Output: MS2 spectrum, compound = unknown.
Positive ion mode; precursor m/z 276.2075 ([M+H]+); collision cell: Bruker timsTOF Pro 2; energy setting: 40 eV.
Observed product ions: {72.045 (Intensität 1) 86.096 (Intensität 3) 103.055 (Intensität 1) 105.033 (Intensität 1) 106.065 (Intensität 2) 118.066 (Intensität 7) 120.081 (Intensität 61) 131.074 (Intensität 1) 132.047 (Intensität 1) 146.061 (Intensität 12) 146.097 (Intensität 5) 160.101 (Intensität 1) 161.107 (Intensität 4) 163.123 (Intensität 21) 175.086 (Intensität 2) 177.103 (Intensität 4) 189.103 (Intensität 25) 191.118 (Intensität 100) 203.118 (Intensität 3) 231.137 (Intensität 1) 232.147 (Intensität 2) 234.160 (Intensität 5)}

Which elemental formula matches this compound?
C16H25N3O
Report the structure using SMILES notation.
CCNC(=O)c1ccc(N2CCN(C(C)C)CC2)cc1
